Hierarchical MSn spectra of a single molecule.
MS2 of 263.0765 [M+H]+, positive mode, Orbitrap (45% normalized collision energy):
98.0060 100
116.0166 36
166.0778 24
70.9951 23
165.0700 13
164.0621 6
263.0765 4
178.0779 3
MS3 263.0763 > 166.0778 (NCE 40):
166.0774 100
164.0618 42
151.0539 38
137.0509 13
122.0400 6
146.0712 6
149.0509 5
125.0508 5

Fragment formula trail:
C12H12FN4S+ -(C4H3NS)-> C8H9FN3+
Question: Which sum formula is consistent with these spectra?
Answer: C12H11FN4S
Question: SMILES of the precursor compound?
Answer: Cn1c(NCc2cscn2)nc2c(F)cccc21
